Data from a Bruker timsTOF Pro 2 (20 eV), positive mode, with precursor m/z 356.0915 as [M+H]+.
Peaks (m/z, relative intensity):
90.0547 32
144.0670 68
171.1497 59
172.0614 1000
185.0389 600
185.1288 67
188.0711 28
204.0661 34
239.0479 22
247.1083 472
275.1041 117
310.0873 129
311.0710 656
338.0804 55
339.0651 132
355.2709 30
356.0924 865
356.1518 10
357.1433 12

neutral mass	355.0838
precursor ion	C14H18N3O6S+
fragments	339.0651 C14H15N2O6S+; 311.0710 C13H15N2O5S+; 247.1083 C13H15N2O3+; 185.0389 C7H9N2O2S+; 172.0614 C7H10NO4+
neutral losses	H3N (ammonia) to 339.0651, CH3NO (formamide (or NH3 + CO)) to 311.0710
formula	C14H17N3O6S
rdbe	8
groups	carboxylic acid; amide; lactam; sulfonamide; benzene ring
smiles	CN(CC(=O)O)C(=O)C1CC(=O)N(c2cccc(S(N)(=O)=O)c2)C1
